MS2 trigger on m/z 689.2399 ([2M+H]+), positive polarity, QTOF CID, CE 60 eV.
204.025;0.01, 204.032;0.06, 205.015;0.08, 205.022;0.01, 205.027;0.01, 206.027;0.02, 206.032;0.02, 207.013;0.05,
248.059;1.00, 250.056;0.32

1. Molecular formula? C16H17ClN6O
2. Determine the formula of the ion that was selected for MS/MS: C32H35Cl2N12O2+
3. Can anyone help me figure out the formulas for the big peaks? 248.059 C12H11ClN3O+; 205.015 C10H6ClN2O+; 204.032 C10H7ClN3+
4. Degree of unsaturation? 11
5. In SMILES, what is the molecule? CCc1nncn1CCNC(=O)c1cc(-c2ccccc2Cl)[nH]n1
